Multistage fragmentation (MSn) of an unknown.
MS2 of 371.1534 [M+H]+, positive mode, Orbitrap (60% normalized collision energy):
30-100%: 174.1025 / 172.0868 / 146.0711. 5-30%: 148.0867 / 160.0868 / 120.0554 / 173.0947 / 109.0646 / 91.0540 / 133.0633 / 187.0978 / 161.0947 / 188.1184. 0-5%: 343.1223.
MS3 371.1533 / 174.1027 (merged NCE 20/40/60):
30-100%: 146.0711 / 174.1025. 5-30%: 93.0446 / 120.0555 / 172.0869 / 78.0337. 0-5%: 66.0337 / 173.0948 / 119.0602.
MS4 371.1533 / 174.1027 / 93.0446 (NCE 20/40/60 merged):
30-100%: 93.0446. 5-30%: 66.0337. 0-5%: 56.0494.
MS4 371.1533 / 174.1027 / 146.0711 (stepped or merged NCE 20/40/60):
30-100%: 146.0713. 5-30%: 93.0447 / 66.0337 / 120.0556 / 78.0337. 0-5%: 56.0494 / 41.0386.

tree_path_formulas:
C19H23N4O2S+, minus C9H11NO2S gives C10H12N3+, minus C2H4 gives C8H8N3+
Formula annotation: C19H22N4O2S
Propose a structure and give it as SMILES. CCn1c(C2CCN(S(=O)(=O)c3cccc(C)c3)C2)nc2cccnc21
Exam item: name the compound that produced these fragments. 3-{3-ETHYL-3H-IMIDAZO[4,5-B]PYRIDIN-2-YL}-1-(3-METHYLBENZENESULFONYL)PYRROLIDINE
